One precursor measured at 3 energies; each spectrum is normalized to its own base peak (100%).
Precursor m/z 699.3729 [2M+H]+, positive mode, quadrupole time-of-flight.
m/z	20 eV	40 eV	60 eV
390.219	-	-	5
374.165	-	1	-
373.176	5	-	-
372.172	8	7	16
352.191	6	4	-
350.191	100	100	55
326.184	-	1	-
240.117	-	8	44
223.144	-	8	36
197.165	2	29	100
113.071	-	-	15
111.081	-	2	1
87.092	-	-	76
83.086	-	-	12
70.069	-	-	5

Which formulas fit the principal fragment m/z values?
240.117 C11H18N3OS+; 223.144 C12H19N2O2+; 197.165 C11H21N2O+; 113.071 C5H9N2O+; 87.092 C4H11N2+; 83.086 C6H11+
Formula:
C18H27N3O2S
Structure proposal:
O=C(NCCc1cccs1)NC1CCN(C(=O)C2CCCCC2)C1
